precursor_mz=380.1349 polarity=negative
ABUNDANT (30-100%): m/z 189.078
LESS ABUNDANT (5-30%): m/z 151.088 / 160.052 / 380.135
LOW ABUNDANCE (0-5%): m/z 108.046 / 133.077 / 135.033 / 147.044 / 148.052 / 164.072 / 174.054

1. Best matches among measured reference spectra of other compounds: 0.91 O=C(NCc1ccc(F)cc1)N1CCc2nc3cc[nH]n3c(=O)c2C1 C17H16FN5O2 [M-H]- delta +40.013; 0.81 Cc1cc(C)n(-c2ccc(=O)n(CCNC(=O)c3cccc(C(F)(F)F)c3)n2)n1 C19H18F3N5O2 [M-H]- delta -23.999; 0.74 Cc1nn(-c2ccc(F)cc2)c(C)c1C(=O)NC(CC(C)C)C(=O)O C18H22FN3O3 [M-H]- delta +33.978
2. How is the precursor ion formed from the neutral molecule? [M-H]-
3. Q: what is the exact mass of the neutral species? 381.1437
4. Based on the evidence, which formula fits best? C19H19N5O4
5. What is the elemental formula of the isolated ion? C19H18N5O4-
6. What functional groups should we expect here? ester, urea, benzene ring, pyrazole, pyrimidine
7. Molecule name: ethyl 4-({[9-oxo-1,5,6,9-tetrahydropyrazolo[1,5-a]pyrido[4,3-d]pyrimidin-7(8H)-yl]carbonyl}amino)benzoate
8. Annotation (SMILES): N1(C(=O)Nc2ccc(C(=O)OCC)cc2)CCc2nc3cc[nH]n3c(=O)c2C1
9. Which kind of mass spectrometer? Orbitrap ID-X
10. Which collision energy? stepped or merged NCE 20/30/60
